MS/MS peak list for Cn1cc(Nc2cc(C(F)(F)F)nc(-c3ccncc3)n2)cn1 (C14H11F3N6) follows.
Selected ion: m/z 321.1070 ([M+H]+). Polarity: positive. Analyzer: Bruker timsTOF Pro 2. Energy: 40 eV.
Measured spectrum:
Minor (below 5%)	278.0723
Moderate (5-30%)	253.0703,105.0450,279.0733,225.0514,294.0969,265.0693,241.0703,226.0589,280.0802,277.0704
Major (above 30% of base peak)	321.1078
CCS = 178.5
